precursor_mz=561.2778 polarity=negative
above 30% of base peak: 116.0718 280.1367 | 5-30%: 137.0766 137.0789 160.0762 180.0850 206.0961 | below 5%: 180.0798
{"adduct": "[2M-H]-", "neutral_mass": "281.1427", "formula": "C15H20FNO3", "fragments": "160.0762 C10H10NO-, 137.0766 C9H10F-, 116.0718 C5H10NO2-", "smiles": "CCC(C(=O)NC(C)C(C)C(=O)O)c1ccc(F)cc1", "instrument": "Bruker timsTOF Pro 2", "collision_energy": "60 eV", "ccs": "233.2"}
